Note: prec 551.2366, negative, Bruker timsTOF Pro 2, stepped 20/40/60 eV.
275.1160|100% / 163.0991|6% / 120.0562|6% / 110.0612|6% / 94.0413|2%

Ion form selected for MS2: [2M-H]-
Deduce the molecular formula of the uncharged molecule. C13H16N4O3
Common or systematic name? 2-[4-(pyridazin-3-yl)piperazine-1-carbonyl]cyclopropane-1-carboxylic acid
Structure, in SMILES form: O=C(O)C1CC1C(=O)N1CCN(c2cccnn2)CC1
